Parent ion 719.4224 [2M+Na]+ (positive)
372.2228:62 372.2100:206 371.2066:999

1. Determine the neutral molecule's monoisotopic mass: 348.2161
2. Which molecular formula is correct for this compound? C18H28N4O3
3. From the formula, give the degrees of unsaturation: 7
4. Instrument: Bruker timsTOF Pro 2
5. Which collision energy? 40 eV
6. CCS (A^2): 280.0
